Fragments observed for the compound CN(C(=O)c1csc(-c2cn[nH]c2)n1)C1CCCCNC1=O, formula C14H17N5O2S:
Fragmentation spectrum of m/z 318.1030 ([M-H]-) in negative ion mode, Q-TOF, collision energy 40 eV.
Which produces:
92.026 | 100
149.006 | 29
150.013 | 11
207.034 | 6
256.121 | 10
284.116 | 20
290.108 | 17
318.103 | 28
